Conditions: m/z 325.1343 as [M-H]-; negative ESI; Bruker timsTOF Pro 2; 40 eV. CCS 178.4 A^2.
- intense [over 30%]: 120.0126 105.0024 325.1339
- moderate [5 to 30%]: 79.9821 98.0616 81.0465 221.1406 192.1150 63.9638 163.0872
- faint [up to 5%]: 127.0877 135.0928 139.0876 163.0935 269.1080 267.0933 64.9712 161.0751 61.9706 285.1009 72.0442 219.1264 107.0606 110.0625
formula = C14H22N4O3S
groups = lactam; sulfonamide; pyrazole
smiles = CN1C(=O)CCC(CNS(=O)(=O)C2CC2)C1c1cnn(C)c1
name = N-{[(2S,3R)-1-methyl-2-(1-methyl-1H-pyrazol-4-yl)-6-oxopiperidin-3-yl]methyl}cyclopropanesulfonamide
